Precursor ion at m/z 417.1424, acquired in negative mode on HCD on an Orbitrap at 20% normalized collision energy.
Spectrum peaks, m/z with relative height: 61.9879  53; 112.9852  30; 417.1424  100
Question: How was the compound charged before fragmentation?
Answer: [M+Cl]-
Question: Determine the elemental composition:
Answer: C17H21F3N6O
Question: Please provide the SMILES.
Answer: O=C(NCc1ccnc(-n2ccnc2)c1)NCC1CCN(CC(F)(F)F)C1
